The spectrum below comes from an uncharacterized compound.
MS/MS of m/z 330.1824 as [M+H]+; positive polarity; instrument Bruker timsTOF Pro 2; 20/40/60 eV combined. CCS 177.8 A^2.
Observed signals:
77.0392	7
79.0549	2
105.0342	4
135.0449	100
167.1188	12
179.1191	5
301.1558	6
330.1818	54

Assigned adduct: [M+H]+. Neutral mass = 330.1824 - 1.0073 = 329.1751 Da.
Q: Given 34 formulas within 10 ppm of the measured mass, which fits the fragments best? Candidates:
C15H24FN3O4 +0.1 ppm, 100%
C11H23N9OS +1.5 ppm, 100%
C18H23N3O3 +3.6 ppm, 100%
C13H24ClN7O +6.2 ppm, 100%
C12H24N7O2P +6.7 ppm, 100%
Fragment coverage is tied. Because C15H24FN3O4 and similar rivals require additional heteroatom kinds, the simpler C18H23N3O3 is chosen (+3.6 ppm; RDBE 9).
Fragment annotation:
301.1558 C17H21N2O3+, loss of CH3N
179.1191 C10H15N2O+, loss of C8H9NO2
167.1188 C9H15N2O+, loss of C9H9NO2
135.0449 C8H7O2+, loss of C10H17N3O; methylenedioxybenzyl or methoxybenzoyl
105.0342 C7H5O+, loss of C11H19N3O2
77.0392 C6H5+, loss of C12H19N3O3; phenyl
Which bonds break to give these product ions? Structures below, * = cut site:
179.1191 *CC1CCCOC1c1nccn1C
167.1188 *C1CCCOC1c1nccn1C
135.0449 *Cc1ccc2c(c1)OCO2
What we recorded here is [(1,3-dioxaindan-5-yl)methyl]({[(2R,3S)-2-(1-methyl-1H-imidazol-2-yl)oxan-3-yl]methyl})amine, with formula C18H23N3O3 and SMILES Cn1ccnc1C1OCCCC1CNCc1ccc2c(c1)OCO2.
